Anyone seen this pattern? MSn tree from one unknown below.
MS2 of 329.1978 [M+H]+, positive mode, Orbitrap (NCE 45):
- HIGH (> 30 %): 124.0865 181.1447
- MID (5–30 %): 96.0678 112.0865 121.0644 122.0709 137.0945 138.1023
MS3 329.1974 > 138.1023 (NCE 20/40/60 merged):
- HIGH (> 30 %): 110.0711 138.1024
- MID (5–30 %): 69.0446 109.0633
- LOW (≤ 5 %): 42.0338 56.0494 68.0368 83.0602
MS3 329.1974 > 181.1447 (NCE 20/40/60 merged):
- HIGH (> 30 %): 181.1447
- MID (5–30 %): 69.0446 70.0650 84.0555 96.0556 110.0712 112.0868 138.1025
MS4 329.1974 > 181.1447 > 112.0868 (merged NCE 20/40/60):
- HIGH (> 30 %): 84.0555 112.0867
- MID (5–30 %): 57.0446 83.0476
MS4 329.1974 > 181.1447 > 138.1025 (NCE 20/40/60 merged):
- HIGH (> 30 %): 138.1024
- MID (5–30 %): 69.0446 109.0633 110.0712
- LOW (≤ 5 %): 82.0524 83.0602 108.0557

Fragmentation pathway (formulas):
C18H25N4O2+ -(C11H13NO2)-> C7H12N3+
C18H25N4O2+ -(C9H8O2)-> C9H17N4+ -(C4H7N)-> C5H10N3+
C18H25N4O2+ -(C9H8O2)-> C9H17N4+ -(C2H5N)-> C7H12N3+
{"formula": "C18H24N4O2", "smiles": "CCn1ccnc1N1CCN(C(=O)C(C)Oc2ccccc2)CC1"}
